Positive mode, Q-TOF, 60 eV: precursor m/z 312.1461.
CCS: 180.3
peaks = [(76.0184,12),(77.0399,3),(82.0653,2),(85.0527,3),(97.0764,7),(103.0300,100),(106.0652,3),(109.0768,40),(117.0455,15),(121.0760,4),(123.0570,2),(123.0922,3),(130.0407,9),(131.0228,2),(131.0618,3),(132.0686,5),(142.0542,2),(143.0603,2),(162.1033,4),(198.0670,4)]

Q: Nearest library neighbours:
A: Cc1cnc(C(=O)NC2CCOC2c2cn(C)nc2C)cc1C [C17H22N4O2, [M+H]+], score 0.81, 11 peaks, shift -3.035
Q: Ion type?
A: [M+H]+
Q: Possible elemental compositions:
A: C8H19ClFN9O (+1.0 ppm), C16H17N5O2 (+1.9 ppm), C10H19F2N5O4 (-5.4 ppm), C8H22ClN9S (-6.2 ppm); 29 CHNOPSFCl formulas within 10 ppm
Q: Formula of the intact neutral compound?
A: C16H17N5O2
Q: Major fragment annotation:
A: 130.0407 C7H4N3+; 117.0455 C7H5N2+; 109.0768 C6H9N2+; 103.0300 C6H3N2+; 76.0184 C5H2N+
Q: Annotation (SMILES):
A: Cc1c(C2OCCC2NC(=O)c2ccc(C#N)cn2)cnn1C
Q: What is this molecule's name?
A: 5-cyano-N-[(2R,3S)-2-(1,5-dimethyl-1H-pyrazol-4-yl)oxolan-3-yl]pyridine-2-carboxamide
